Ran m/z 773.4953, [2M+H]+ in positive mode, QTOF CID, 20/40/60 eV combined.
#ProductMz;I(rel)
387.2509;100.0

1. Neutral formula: C20H30N6O2
2. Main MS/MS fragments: 387.2509 C20H31N6O2+
3. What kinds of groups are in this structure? amide; tertiary amine; urea; pyridine; piperidine
4. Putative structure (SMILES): CN(C)CC(=O)N1CCC2C(C1)NC(=O)N2C1CCN(c2ccccn2)CC1
